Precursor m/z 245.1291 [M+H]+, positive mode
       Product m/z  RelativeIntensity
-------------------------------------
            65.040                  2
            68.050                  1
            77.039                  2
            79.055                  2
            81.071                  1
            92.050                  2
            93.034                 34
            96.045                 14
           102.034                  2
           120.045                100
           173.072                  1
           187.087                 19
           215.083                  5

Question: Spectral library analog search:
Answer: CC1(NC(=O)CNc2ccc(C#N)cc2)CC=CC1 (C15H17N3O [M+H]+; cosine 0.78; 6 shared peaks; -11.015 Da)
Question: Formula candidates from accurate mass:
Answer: C9H19F3N2S (-1.1 ppm), C14H16N2O2 (+2.6 ppm), C8H18F2N2O4 (-6.7 ppm), C7H13FN8O (+9.0 ppm); 12 CHNOPSFCl formulas within 10 ppm
Question: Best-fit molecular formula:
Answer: C14H16N2O2
Question: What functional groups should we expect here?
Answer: phenol; benzene ring; pyrimidine
Question: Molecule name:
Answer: 6-(butan-2-yl)-2-(3-hydroxyphenyl)-3,4-dihydropyrimidin-4-one
Question: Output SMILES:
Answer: CCC(C)c1cc(=O)[nH]c(-c2cccc(O)c2)n1
Question: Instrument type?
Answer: Bruker timsTOF Pro 2
Question: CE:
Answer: 60 eV
Question: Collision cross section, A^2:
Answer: 158.6
